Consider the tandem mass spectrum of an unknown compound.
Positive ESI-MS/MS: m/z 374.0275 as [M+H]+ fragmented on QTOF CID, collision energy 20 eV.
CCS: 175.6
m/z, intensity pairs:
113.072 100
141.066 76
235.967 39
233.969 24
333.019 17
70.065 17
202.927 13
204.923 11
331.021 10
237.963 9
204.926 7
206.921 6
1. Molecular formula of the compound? C14H17BrClN3O2
2. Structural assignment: CN(Cc1cc(Br)ccc1Cl)C(=O)C1CCCN1C(N)=O
